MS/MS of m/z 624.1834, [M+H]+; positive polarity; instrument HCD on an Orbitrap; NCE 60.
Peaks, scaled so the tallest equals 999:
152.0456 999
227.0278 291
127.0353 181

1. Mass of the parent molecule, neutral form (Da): 623.1762
2. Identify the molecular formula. C29H27F2N7O5S
3. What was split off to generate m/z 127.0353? C22H23N7O5S
4. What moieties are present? methoxy; tertiary amine; urea; benzene ring; thiophene; pyrimidine; aryl fluoride
5. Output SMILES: CONC(=O)Nc1ccc(-c2sc3c(c2CN(C)C)c(=O)n(-c2ccc(OC)nn2)c(=O)n3Cc2c(F)cccc2F)cc1
6. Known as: Relugolix
